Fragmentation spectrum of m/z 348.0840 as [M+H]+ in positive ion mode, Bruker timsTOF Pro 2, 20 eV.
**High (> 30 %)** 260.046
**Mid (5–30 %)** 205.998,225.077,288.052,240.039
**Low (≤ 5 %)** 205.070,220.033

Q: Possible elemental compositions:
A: C13H13ClF3N5O (+1.9 ppm), C11H18ClF3N3O2P (-2.9 ppm), C15H13N3O7 (+4.0 ppm), C16H9F4N5 (-7.7 ppm); 95 CHNOPSFCl formulas within 10 ppm
Q: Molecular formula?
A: C13H13ClF3N5O
Q: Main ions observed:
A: 288.052 C12H10ClF3N3+; 225.077 C12H9N4O+
Q: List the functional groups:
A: urea, benzene ring, trifluoromethyl, aryl chloride
Q: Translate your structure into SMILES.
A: CC(C)(NC(N)=O)c1cn(-c2ccc(Cl)cc2C(F)(F)F)nn1
